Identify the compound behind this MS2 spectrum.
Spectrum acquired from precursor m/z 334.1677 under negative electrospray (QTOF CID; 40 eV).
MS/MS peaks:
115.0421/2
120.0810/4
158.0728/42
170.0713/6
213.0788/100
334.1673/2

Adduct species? [M-H]-. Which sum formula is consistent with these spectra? C19H21N5O. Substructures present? amide; benzene ring; pyridine. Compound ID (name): 2-methyl-N-[2-(3-phenyl-1H-1,2,4-triazol-5-yl)ethyl]-2-(pyridin-2-yl)propanamide. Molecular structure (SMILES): c1ccc(C(C)(C)C(=O)NCCc2nc(-c3ccccc3)n[nH]2)nc1.
